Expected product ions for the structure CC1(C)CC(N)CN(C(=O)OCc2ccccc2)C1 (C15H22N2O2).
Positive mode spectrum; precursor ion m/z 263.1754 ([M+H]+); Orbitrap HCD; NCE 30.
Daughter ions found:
202.1590 [15][C14H20N+] 156.1016 [4][C8H14NO2+] 112.1117 [7][C7H14N+] 91.0539 [100][C7H7+]
